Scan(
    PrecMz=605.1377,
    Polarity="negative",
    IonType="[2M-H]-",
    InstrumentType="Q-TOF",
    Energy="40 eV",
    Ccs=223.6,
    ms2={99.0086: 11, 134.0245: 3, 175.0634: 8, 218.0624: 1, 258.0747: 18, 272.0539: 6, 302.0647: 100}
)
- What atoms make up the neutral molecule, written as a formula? C13H12F3NO4
- Assign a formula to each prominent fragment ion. 302.0647 C13H11F3NO4-; 272.0539 C12H9F3NO3-; 258.0747 C12H11F3NO2-; 99.0086 C4H3O3-
- Contained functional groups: carboxylic acid; lactam; benzene ring; trifluoromethyl
- Structure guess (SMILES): O=C(O)C1CC(=O)N(c2ccc(OCC(F)(F)F)cc2)C1
- Best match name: 5-oxo-1-[4-(2,2,2-trifluoroethoxy)phenyl]pyrrolidine-3-carboxylic acid
